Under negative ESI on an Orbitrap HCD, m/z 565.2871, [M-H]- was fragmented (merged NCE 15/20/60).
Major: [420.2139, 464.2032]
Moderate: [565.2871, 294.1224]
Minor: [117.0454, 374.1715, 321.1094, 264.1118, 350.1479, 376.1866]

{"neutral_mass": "566.2965", "formula": "C28H38N8O5", "precursor_ion": "C28H37N8O5-", "fragments": "464.2032 C23H26N7O4-, 420.2139 C22H26N7O2-, 117.0454 C7H5N2-", "smiles": "CC1CN(C(=O)Nc2ccc(-c3nc(N4CCOCC4)c4cnn(CCCCCCC(=O)NO)c4n3)cc2)CCO1", "name": "HDACs/mTOR Inhibitor 1"}
